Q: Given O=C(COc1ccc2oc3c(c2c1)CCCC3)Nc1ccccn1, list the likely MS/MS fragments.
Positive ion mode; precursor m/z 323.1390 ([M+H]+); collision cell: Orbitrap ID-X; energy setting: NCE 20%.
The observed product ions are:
strong (>30%): 323.1388 [C19H19N2O3+] 135.0548 [C7H7N2O+]
medium (5-30%): 305.1287 [C19H17N2O2+] 95.0598 [C5H7N2+]
weak (<5%): 229.0856 [C14H13O3+] 201.0910 [C13H13O2+] 136.0627 [C7H8N2O+] 107.0600 [C6H7N2+]
